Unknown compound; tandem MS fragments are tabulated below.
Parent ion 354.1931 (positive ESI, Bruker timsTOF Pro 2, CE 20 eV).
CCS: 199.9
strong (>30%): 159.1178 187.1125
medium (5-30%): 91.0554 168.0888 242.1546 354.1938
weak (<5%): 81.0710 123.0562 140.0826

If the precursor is [M+H]+, then M = 354.1931 - 1.0073 = 353.1858 Da.
Formula: C19H23N5O2, +1.8 ppm, RDBE 11 (one of 35 candidates at 10 ppm).
Annotated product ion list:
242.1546 C16H20NO+, loss of C3H4N4O
187.1125 C13H15O+, loss of C6H9N5O
168.0888 C6H10N5O+, loss of C13H14O
159.1178 C12H15+, loss of C7H9N5O2
91.0554 C7H7+, loss of C12H17N5O2; benzyl/tropylium
Which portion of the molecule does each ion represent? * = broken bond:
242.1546 *C1CN(C(=O)C2CCC(c3ccccc3)CC2)C1
187.1125 *C(=O)C1CCC(c2ccccc2)CC1
168.0888 *N1CC(n2cc(C(N)=O)nn2)C1
159.1178 *C1CCC(c2ccccc2)CC1
Record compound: 1-[1-(4-phenylcyclohexanecarbonyl)azetidin-3-yl]-1H-1,2,3-triazole-4-carboxamide [C19H23N5O2] NC(=O)c1cn(C2CN(C(=O)C3CCC(c4ccccc4)CC3)C2)nn1
